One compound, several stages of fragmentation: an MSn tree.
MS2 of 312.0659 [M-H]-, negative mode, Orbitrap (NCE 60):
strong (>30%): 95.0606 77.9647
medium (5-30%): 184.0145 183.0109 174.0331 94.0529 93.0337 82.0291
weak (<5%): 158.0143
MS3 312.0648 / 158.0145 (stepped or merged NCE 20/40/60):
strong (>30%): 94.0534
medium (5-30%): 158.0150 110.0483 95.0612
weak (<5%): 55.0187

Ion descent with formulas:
C12H14N3O5S-, minus C7H8NO3 gives C5H6N2O2S-
1. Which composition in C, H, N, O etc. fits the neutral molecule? C12H15N3O5S
2. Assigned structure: Cc1n[nH]c(C)c1S(=O)(=O)NCc1cc(C(=O)O)c(C)o1
